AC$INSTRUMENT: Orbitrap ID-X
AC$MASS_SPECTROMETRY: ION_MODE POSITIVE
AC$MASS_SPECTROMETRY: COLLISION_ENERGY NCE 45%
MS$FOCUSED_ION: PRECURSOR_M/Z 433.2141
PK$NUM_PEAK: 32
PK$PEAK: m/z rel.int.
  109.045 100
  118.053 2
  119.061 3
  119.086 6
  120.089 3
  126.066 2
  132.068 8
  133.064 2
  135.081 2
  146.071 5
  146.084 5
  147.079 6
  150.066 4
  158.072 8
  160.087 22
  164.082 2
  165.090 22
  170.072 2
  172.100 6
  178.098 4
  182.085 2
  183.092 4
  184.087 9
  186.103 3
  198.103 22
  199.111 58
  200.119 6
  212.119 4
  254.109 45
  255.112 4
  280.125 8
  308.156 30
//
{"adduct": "[M+H]+", "precursor_ion": "C24H26FN6O+", "fragments": "308.156 C19H19FN3+; 280.125 C17H15FN3+; 254.109 C15H13FN3+; 198.103 C12H12N3+; 184.087 C11H10N3+; 160.087 C9H10N3+; 158.072 C9H8N3+; 109.045 C7H6F+", "diagnostic_ions": "109.045 = fluorobenzyl", "formula": "C24H25FN6O", "rdbe": "15", "class": "Benzimidazoles", "groups": "benzene ring; piperidine; imidazole; pyrimidine; aryl fluoride", "name": "Mizolastine", "smiles": "CN(c1nccc(=O)[nH]1)C1CCN(c2nc3ccccc3n2Cc2ccc(F)cc2)CC1"}
